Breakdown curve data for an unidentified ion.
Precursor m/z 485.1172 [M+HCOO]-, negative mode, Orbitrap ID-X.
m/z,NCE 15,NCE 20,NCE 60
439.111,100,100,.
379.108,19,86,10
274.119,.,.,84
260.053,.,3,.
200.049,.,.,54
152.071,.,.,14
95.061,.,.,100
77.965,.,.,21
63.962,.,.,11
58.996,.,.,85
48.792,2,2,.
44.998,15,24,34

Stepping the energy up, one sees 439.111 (C18H23N4O5S2-) lose its lead to 95.061 (C5H7N2-).
Product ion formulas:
439.111 C18H23N4O5S2-; 379.108 C16H19N4O5S-; 274.119 C14H16N3O3-; 200.049 C7H10N3O2S-; 95.061 C5H7N2-; 77.965 NO2S-; 63.962 O2S-; 58.996 C2H3S-
What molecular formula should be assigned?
C18H24N4O5S2
Can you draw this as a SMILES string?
CCn1cc(C(=O)Nc2cc(OC)cc(OC)c2)c(S(=O)(=O)N2CCSCC2)n1
Can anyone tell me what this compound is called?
N-(3,5-DIMETHOXYPHENYL)-1-ETHYL-3-(THIOMORPHOLINE-4-SULFONYL)-1H-PYRAZOLE-4-CARBOXAMIDE
